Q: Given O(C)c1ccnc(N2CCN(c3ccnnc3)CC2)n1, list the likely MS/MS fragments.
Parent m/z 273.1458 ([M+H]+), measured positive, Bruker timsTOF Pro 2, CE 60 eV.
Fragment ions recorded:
strong (>30%): 109.0401 94.0529 107.0482 95.0606 122.0721 78.0348 81.0454 162.0667 136.0506
medium (5-30%): 96.0449 178.0983 93.0455 150.1030 135.0434 109.0766 80.0378 148.0512 82.0297 138.0659 108.0560
Ion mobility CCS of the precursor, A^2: 166.2
